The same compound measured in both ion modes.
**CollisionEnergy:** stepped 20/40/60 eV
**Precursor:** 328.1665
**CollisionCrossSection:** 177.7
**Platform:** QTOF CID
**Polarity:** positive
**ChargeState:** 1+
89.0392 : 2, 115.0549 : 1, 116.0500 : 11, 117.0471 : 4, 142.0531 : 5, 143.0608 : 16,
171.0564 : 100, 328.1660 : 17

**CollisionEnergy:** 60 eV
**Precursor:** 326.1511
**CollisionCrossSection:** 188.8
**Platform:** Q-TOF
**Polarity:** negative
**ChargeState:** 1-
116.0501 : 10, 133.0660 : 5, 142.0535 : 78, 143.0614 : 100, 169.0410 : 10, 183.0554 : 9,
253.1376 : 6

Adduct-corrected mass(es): 327.1592 from 328.1665 as [M+H]+, 327.1584 from 326.1511 as [M-H]-.
What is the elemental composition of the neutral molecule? C18H21N3O3. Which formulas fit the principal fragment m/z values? from the [M+H]+ precursor, 171.0564 C10H7N2O+, 143.0608 C9H7N2+, 142.0531 C9H6N2+, 116.0500 C8H6N+. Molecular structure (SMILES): C(CC1CCCN(C(=O)c2ccc(-n3cccn3)cc2)C1)C(=O)O. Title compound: 3-{1-[4-(1H-pyrazol-1-yl)benzoyl]piperidin-3-yl}propanoic acid.
